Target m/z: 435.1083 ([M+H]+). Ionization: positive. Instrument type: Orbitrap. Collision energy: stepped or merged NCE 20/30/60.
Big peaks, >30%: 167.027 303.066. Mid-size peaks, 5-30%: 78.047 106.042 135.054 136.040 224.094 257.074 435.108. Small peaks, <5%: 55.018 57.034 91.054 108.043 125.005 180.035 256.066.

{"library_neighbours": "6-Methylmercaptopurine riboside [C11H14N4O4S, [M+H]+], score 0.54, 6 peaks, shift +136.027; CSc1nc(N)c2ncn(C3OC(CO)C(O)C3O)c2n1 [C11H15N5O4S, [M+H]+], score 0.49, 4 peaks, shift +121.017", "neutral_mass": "434.1009", "formula": "C17H18N6O6S", "precursor_ion": "C17H19N6O6S+", "fragments": "303.066 C12H11N6O2S+; 256.066 C12H10N5S+; 136.040 C7H6NO2+; 106.042 C7H6O+; 78.047 C6H6+", "smiles": "Nc1nc(SCc2ccc([N+](=O)[O-])cc2)c2ncn(C3OC(CO)C(O)C3O)c2n1", "name": "NBTGR"}
